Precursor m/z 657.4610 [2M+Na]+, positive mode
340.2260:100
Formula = C20H31NO2
Instrument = Bruker timsTOF Pro 2
Collision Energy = 60 eV
Ccs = 259.3
